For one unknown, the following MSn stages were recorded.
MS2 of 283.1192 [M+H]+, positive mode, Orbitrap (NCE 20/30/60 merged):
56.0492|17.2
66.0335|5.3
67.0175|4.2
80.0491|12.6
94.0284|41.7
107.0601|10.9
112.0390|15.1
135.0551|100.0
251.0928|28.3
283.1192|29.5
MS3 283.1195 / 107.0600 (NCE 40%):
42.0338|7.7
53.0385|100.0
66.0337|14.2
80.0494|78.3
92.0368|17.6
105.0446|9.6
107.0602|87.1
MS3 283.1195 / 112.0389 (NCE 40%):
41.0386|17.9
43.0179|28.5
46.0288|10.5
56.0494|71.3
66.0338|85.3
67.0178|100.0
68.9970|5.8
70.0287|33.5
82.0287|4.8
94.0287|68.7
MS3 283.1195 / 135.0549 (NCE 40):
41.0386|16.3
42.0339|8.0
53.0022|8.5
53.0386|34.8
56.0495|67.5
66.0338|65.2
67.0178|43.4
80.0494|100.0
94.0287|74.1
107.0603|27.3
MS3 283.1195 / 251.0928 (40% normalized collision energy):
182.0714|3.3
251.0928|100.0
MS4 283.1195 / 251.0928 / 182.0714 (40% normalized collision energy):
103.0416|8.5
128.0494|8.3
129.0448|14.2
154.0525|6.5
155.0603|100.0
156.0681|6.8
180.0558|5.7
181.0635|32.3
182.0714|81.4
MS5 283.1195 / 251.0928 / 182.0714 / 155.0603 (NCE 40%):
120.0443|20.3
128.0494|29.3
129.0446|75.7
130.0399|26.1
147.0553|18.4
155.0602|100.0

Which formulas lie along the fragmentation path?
C15H15N4O2+, minus C9H8N2O2 gives C6H7N2+
C15H15N4O2+, minus C8H8N2O gives C7H7N2O+
C15H15N4O2+, minus CH4O gives C14H11N4O+
Question: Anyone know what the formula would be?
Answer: C15H14N4O2
Question: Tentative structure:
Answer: COc1ccccc1-c1noc(-c2cnc(C)nc2C)n1
